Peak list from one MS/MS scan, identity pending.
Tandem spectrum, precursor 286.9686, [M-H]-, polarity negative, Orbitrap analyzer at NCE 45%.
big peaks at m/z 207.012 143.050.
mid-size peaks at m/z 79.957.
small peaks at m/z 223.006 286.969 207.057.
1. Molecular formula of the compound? C10H8O6S2
2. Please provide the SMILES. O=S(=O)(O)c1cccc2c(S(=O)(=O)O)cccc12
3. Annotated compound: 1,5-NAPHTHALENEDISULFONIC ACID
